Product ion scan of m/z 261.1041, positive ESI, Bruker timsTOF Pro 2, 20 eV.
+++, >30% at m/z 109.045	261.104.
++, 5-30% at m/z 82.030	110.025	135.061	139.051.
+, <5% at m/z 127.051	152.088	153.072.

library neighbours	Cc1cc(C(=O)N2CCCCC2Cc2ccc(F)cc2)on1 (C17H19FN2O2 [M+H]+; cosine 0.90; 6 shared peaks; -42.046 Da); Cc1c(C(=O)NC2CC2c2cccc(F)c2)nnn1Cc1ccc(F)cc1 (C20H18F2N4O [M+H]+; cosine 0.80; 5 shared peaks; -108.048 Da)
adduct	[M+H]+
candidate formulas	C8H19Cl2FN4 (-1.0 ppm), C11H14F2N2O3 (-1.6 ppm), C14H13FN2O2 (+2.8 ppm), C14H16N2OS (-5.8 ppm), C10H19ClF2O3 (-8.7 ppm); 22 CHNOPSFCl formulas within 10 ppm
formula	C14H13FN2O2
smiles	Cc1cc(C(=O)N2CC(c3ccccc3F)C2)on1
